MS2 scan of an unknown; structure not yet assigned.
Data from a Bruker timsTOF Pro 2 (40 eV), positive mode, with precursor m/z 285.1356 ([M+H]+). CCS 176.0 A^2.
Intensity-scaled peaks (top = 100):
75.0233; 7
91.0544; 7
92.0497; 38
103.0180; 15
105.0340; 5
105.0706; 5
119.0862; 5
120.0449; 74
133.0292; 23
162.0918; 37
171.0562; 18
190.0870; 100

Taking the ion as [M+H]+, the neutral mass is 285.1356 - 1.0073 = 284.1283 Da.
26 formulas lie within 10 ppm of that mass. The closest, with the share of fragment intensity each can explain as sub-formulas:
C12H17FN4O3 -0.5 ppm, 95%
C13H21N2O3P -2.3 ppm, 95%
C15H16N4O2 +3.5 ppm, 100%
C10H17ClN8 +6.5 ppm, 100%
C12H20N4O2S -8.4 ppm, 95%
C10H17ClN8 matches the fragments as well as C15H16N4O2; still, the formula is C15H16N4O2 (+3.5 ppm, RDBE 10).
Key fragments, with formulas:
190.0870 C11H12NO2+, loss of C4H5N3
162.0918 C10H12NO+, loss of C5H5N3O
133.0292 C8H5O2+, loss of C7H12N4
120.0449 C7H6NO+, loss of C8H11N3O
92.0497 C6H6N+, loss of C9H11N3O2
These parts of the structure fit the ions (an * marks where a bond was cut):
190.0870 *C(=O)c1cccc(C(=O)NCCC)c1
162.0918 *c1cccc(C(=O)NCCC)c1
133.0292 *C(=O)c1cccc(C(*)=O)c1
Hence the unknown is CCCNC(=O)c1cccc(C(=O)Nc2cnccn2)c1, corresponding to C15H16N4O2.
